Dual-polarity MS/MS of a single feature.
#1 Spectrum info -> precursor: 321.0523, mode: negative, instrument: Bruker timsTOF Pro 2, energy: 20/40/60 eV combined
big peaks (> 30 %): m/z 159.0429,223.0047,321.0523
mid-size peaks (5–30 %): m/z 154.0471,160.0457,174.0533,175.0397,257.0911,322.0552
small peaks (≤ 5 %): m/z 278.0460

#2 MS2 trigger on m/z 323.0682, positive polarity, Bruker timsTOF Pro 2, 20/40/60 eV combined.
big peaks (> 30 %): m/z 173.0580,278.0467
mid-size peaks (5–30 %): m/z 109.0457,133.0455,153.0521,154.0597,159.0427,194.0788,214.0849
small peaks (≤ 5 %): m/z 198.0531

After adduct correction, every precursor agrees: 322.0596 from 321.0523 as [M-H]-, 322.0609 from 323.0682 as [M+H]+.
Formula	C12H13F3N2O3S
Fragments	from the [M+H]+ precursor, 278.0467 C11H11F3NO2S+; 159.0427 C8H6F3+
Smiles	Cc1cc(C(F)(F)F)ccc1S(=O)(=O)NC1(C(N)=O)CC1
